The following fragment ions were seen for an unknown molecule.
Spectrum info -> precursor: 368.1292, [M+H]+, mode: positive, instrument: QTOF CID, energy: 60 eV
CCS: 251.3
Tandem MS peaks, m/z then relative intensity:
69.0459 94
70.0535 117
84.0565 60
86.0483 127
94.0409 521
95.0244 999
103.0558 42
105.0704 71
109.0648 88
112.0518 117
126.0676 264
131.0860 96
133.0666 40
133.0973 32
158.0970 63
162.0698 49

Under [M+H]+, neutral M equals 368.1292 - 1.0073 = 367.1219 Da.
Got 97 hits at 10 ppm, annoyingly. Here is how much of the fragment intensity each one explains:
C12H20F2N5O4P -0.5 ppm, 100%
C11H16F3N7O4 +0.9 ppm, 100%
C14H15F2N7O3 +4.0 ppm, 100%
C16H21N3O5S +4.7 ppm, 100%
Fragments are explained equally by C16H21N3O5S and C11H16F3N7O4; identified formula C16H21N3O5S (+4.7 ppm, RDBE 8).
Top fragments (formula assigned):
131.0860 C10H11+, loss of C6H11N3O5S
95.0244 C4H3N2O+, loss of C12H19NO4S
94.0409 C4H4N3+, loss of C12H18O5S
70.0535 C3H6N2+, loss of C13H16NO5S
69.0459 C3H5N2+, loss of C13H17NO5S
Cleaved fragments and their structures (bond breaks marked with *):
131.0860 *Cc1c(C)cc(C)c(*)c1C
94.0409 *Nc1cn(C)nc1*
Identified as O=C(O)Cc1c(C)cc(C)c(S(=O)(=O)Nc2cn(C)nc2OC)c1C (molecular formula C16H21N3O5S).
